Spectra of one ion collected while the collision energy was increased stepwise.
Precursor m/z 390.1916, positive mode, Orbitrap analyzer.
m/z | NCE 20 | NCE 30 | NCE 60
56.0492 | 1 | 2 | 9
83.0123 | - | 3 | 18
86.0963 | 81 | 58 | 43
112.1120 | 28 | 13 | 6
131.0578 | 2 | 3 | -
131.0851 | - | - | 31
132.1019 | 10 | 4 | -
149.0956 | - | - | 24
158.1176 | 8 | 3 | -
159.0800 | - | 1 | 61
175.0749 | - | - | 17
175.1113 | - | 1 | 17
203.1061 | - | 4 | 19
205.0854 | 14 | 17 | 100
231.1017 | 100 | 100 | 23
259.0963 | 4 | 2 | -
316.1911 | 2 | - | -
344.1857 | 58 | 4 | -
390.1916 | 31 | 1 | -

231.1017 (C14H15O3+) dominates at low energy and 205.0854 (C12H13O3+) at high energy.
Adduct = [M+H]+
Formula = C21H27NO6
Class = Organic acids and derivatives / Carboxylic acids and derivatives
Smiles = Cc1c(C)c2ccc(OC(C)C(=O)NC(CC(C)C)C(=O)O)c(C)c2oc1=O
